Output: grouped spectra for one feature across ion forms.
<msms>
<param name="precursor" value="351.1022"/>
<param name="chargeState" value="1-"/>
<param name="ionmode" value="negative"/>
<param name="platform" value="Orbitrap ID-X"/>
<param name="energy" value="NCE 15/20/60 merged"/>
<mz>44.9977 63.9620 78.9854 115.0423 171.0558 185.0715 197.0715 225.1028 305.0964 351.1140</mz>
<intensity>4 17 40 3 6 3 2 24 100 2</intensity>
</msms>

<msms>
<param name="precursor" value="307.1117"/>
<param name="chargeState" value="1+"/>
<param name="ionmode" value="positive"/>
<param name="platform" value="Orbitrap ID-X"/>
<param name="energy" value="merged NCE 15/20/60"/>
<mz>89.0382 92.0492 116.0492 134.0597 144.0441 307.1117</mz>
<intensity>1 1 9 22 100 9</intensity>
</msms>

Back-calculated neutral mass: 306.1040 from 351.1022 as [M+HCOO]-, 306.1044 from 307.1117 as [M+H]+.
Q: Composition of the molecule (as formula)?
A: C15H18N2O3S
Q: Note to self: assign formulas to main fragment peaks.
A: from the [M+HCOO]- precursor, 305.0964 C15H17N2O3S-, 225.1028 C14H13N2O-, 171.0558 C10H7N2O-, 78.9854 CH3O2S-, 63.9620 O2S-
Q: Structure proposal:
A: CS(=O)(=O)C1CCCN(C(=O)c2ccc3cc[nH]c3c2)C1
